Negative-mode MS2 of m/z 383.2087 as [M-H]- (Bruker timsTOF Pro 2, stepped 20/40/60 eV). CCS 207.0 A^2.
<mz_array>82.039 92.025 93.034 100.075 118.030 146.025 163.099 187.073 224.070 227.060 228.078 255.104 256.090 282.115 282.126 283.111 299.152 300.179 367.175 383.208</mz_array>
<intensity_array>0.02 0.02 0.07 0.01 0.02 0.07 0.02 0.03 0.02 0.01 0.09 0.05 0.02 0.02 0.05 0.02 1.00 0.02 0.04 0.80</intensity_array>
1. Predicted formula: C21H28N4O3
2. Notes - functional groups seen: amide; methoxy; benzene ring; piperidine; pyrazole
3. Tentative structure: CCCCC(=O)N1CCCC(c2n[nH]cc2NC(=O)c2ccc(OC)cc2)C1
4. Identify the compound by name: 4-methoxy-N-[3-(1-pentanoylpiperidin-3-yl)-1H-pyrazol-4-yl]benzamide
